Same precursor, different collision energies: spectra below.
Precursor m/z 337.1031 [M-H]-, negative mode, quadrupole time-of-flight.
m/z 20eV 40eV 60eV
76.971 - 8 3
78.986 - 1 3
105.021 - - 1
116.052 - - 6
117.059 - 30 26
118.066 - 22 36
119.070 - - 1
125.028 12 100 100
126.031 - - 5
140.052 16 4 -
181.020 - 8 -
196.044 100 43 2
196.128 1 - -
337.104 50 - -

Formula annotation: C16H19FN2O3S
Output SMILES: COc1ccc(F)cc1NC(C)c1ccc(NS(C)(=O)=O)cc1
Molecule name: N-(4-{1-[(5-fluoro-2-methoxyphenyl)amino]ethyl}phenyl)methanesulfonamide
